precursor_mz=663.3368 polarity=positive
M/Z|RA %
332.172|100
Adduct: [2M+H]+
Neutral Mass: 331.1644
Formula: C16H21N5O3
Fragments: 332.172 C16H22N5O3+
Rdbe: 9
Instrument: Bruker timsTOF Pro 2
Collision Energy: 20 eV
